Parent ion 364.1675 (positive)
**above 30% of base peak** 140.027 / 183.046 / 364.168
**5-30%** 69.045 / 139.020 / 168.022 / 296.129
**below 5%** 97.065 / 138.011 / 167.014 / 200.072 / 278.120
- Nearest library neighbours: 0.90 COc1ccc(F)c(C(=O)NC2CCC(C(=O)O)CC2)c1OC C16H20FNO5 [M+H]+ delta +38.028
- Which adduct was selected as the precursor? [M+H]+
- What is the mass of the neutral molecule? 363.1594
- Formula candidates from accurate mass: C18H22FN3O4 (+2.2 ppm), C15H27Cl2N5O (+2.6 ppm), C16H30ClN3S2 (+9.0 ppm), C17H30ClNO3S (-9.0 ppm); 66 CHNOPSFCl formulas within 10 ppm
- Give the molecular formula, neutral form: C18H22FN3O4
- Proposed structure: C1C(Cn2ccnc2)CC(NC(=O)c2c(F)ccc(OC)c2OC)C1O
- Instrument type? Bruker timsTOF Pro 2
- Which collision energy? stepped 20/40/60 eV
- CCS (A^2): 189.6
